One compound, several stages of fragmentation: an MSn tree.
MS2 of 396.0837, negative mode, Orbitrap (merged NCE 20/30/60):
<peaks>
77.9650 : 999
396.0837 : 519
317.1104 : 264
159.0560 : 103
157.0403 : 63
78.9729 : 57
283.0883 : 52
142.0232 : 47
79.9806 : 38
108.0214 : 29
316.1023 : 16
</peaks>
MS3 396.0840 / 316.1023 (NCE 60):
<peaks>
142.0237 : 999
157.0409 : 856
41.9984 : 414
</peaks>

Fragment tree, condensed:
C17H16F2N3O4S-, minus H2NO2S gives C17H14F2N2O2-
1. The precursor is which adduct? [M-H]-
2. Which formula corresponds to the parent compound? C17H17F2N3O4S
3. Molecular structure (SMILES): COc1ccc(C(F)(F)C(=O)Nc2ccc3c(c2)N(S(N)(=O)=O)CC3)cc1
